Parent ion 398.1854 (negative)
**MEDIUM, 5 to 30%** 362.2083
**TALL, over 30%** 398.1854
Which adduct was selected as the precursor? [M+Cl]-. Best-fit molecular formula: C19H29N3O4. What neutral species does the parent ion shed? ClH (hydrogen chloride) to 362.2083. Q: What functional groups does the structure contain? amide, tertiary amine, morpholine, furan. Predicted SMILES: C(C)(NC(=O)c1ccoc1)C(=O)NCC1(N2CCOCC2)CCCCC1. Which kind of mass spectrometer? Orbitrap ID-X. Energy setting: merged NCE 15/20/60.
